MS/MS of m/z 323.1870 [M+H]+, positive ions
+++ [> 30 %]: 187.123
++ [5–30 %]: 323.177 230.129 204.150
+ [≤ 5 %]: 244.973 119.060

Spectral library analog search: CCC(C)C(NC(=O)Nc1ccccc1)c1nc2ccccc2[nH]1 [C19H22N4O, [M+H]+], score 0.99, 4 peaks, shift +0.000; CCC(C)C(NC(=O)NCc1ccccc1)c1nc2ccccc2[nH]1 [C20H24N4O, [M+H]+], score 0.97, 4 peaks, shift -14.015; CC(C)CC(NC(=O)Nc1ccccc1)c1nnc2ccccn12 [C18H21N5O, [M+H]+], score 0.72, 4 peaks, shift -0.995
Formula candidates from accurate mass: C11H24ClFN8 (+0.2 ppm), C19H22N4O (+1.1 ppm), C9H20F2N10O (+2.4 ppm), C11H26N6O3S (+3.1 ppm), C18H27ClN2O (-4.6 ppm); 12 CHNOPSFCl formulas within 5 ppm
Suggest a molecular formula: C19H22N4O
Which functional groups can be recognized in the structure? pyridine, piperidine, pyrimidine
Structural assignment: O=c1cccc2n1CC1CC2CN(c2cc(C3CCC3)ncn2)C1
Instrument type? Orbitrap ID-X
Energy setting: NCE 30
